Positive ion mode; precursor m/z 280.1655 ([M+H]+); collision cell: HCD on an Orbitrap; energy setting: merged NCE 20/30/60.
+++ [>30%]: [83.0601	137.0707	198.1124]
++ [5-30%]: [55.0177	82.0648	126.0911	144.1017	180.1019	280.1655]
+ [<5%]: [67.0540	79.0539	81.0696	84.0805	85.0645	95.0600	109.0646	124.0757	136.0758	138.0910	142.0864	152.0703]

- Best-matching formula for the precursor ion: C14H22N3O3+
- Formula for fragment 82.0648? C5H8N+
- Anyone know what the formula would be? C14H21N3O3
- Unsaturation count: 6
- 2D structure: O=C(O)CC1CCN(C(=O)CCn2cc(C)cn2)CC1
